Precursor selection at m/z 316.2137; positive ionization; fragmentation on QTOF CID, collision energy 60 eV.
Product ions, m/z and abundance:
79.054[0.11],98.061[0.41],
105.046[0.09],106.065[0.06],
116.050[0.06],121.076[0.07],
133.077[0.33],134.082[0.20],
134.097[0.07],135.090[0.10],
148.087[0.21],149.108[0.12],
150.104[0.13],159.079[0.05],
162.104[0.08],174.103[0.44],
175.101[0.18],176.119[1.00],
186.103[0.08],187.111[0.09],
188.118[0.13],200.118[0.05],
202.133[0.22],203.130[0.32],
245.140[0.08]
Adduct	[M+H]+
Neutral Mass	315.2059
Formula	C17H25N5O
Rdbe	8
Smiles	O=C(N1CCCC1)N1CCN(c2ncc3c(n2)CCCC3)CC1
Name	2-[4-(pyrrolidine-1-carbonyl)piperazin-1-yl]-5,6,7,8-tetrahydroquinazoline
